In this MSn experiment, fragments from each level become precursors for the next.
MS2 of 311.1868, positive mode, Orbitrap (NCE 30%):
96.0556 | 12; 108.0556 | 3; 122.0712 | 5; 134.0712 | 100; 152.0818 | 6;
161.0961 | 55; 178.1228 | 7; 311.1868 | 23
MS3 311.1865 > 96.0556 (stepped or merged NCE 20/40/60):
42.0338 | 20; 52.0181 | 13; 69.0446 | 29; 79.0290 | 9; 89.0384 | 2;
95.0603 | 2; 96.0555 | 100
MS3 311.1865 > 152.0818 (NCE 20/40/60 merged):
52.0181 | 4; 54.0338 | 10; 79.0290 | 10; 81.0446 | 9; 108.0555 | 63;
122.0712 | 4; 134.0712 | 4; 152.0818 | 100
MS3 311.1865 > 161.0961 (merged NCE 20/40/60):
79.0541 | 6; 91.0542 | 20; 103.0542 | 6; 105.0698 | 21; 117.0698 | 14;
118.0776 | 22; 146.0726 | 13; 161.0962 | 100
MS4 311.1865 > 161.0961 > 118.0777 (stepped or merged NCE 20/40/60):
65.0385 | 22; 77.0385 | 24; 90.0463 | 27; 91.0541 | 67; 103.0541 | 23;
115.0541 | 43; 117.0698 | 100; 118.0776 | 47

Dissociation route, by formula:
C18H23N4O+ -(C14H17NO)-> C4H6N3+
C18H23N4O+ -(C7H10N4)-> C11H13O+ -(C2H3O)-> C9H10+
1. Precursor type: [M+H]+
2. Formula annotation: C18H22N4O
3. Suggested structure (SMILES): CC(C)(C)c1ccc(C(=O)N2CC(Nc3ccncn3)C2)cc1
